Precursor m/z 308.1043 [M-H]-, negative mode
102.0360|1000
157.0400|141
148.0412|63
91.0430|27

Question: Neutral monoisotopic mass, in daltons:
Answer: 309.1113
Question: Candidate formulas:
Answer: C17H15N3O3 (+0.8 ppm), C10H21ClN5O2P (-1.8 ppm), C14H16FN3O4 (-2.9 ppm), C11H16N7O2P (+4.1 ppm), C8H20N7O2PS (-6.8 ppm); 39 CHNOPSFCl formulas within 10 ppm
Question: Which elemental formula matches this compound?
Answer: C17H15N3O3
Question: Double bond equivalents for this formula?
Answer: 12
Question: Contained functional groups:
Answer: nitrile; urea; benzene ring
Question: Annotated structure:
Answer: N#Cc1cccc(CNC(=O)NCc2ccc3c(c2)OCO3)c1
Question: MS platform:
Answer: Bruker timsTOF Pro 2
Question: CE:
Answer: 40 eV
Question: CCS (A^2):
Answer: 178.1
